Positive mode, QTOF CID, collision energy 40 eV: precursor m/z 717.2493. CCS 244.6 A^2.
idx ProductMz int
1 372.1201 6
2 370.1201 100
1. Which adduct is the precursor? [2M+Na]+
2. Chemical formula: C17H21N3O3S
